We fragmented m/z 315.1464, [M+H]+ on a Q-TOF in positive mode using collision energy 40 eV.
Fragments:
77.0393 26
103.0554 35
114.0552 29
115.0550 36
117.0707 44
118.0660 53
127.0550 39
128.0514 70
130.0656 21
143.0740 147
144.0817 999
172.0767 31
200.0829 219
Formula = C16H18N4O3
Diagnostic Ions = 77.0393 = phenyl
Smiles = n1nn(-c2ccccc2)c(C)c1CC(=O)N(CC(=O)O)C1CC1
